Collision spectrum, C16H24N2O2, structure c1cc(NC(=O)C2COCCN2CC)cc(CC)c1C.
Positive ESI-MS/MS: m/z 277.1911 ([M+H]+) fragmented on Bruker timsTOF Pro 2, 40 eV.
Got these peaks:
84.082 19
86.097 6
114.092 100
